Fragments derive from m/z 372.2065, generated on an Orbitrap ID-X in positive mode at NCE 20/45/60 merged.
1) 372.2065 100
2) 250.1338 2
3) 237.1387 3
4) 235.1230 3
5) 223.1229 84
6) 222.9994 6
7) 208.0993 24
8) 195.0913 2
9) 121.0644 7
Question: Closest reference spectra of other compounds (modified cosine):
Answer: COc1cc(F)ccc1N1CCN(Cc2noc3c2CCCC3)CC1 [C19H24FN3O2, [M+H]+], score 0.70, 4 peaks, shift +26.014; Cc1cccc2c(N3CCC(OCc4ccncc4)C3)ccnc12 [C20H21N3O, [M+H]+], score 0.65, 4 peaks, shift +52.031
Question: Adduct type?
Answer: [M+H]+
Question: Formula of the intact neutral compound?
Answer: C24H25N3O
Question: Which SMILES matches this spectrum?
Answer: CCc1ccc(-c2nc3ccccn3c2CNCc2ccc(OC)cc2)cc1
Question: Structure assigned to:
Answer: {[2-(4-ETHYLPHENYL)IMIDAZO[1,2-A]PYRIDIN-3-YL]METHYL}[(4-METHOXYPHENYL)METHYL]AMINE
